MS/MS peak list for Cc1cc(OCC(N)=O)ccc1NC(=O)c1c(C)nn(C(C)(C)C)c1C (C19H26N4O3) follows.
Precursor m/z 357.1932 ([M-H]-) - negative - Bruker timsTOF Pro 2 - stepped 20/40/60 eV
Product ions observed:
- abundant (above 30% of base peak): 242.0925 / 299.1675
- less abundant (5-30%): 300.1534 / 300.1653 / 357.1948 [C19H25N4O3-]
- low abundance (below 5%): 300.0315
Collision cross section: 202.1
